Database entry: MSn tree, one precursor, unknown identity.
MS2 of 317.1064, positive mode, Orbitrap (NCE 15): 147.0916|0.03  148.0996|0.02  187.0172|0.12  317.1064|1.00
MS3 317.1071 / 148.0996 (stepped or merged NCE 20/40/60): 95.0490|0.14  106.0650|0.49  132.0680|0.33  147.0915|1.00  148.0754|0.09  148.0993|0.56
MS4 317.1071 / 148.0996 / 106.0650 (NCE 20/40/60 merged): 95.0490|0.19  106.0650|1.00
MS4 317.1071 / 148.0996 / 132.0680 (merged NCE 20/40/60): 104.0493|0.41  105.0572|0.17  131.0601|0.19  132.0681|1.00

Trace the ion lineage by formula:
C15H17N4O2S+, minus C6H5N2O2S gives C9H12N2+, minus C2H4N gives C7H8N+
C15H17N4O2S+, minus C6H5N2O2S gives C9H12N2+, minus CH4 gives C8H8N2+
{"adduct": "[M+H]+", "formula": "C15H16N4O2S", "smiles": "CC(=O)Nc1nc(C(=O)Nc2ccc3c(c2)N(C)CC3)cs1"}
